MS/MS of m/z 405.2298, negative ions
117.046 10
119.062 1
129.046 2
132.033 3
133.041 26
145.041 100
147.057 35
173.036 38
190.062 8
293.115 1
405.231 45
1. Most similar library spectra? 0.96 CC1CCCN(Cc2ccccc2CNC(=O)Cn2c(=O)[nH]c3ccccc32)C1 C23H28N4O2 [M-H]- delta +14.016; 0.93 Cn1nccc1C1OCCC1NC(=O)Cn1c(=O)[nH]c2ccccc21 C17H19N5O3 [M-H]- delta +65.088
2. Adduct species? [M-H]-
3. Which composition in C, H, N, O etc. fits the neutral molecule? C24H30N4O2
4. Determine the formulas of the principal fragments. 173.036 C9H5N2O2-, 147.057 C8H7N2O-, 145.041 C8H5N2O-, 133.041 C7H5N2O-, 117.046 C7H5N2-
5. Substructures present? amide, tertiary amine, benzene ring, imidazole
6. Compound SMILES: CN(Cc1ccccc1CNC(=O)Cn1c(=O)[nH]c2ccccc21)C1CCCCC1
7. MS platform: Bruker timsTOF Pro 2
8. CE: 40 eV
9. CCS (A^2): 196.5
